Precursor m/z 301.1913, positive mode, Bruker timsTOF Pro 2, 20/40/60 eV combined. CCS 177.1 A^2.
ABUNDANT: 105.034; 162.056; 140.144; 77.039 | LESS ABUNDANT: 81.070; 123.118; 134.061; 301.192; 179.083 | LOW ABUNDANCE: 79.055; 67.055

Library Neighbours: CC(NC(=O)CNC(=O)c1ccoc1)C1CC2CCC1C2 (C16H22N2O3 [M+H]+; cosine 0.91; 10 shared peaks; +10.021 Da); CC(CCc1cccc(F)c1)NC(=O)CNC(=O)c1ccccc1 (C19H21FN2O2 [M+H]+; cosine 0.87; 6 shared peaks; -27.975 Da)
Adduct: [M+H-H2O]+
Formula: C18H26N2O3
Precursor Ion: C18H25N2O2+
Groups: amide, alcohol, benzene ring
Smiles: CC(O)(CNC(=O)CNC(=O)c1ccccc1)C1CCCCC1
